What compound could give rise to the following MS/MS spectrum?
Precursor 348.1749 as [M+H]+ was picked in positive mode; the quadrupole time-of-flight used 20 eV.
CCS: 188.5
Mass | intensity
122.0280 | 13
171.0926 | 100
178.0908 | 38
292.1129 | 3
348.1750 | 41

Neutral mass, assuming [M+H]+: 348.1749 - 1.0073 = 347.1676 Da.
50 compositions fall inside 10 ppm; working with C18H25N3O2S (+2.5 ppm; RDBE 8).
Fragment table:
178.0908 C7H16NO2S+, loss of C11H10N2
171.0926 C11H11N2+, loss of C7H15NO2S
122.0280 C3H8NO2S+, loss of C15H18N2
Annotation: CC(C)(C)S(=O)(=O)CCN1CC=C(c2c[nH]c3ncccc23)CC1, C18H25N3O2S
